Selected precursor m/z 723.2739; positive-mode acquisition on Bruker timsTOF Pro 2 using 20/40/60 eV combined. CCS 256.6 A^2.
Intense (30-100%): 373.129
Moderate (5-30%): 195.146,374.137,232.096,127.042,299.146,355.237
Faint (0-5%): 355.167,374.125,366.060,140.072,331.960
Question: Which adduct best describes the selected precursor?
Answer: [2M+Na]+
Question: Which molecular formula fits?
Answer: C16H22N4O3S
Question: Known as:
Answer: 3-(1-methyl-1H-pyrazol-4-yl)-4-[4-(1H-pyrrol-1-yl)butanoyl]-1lambda6-thiomorpholine-1,1-dione
Question: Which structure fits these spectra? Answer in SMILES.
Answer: Cn1cc(C2CS(=O)(=O)CCN2C(=O)CCCn2cccc2)cn1
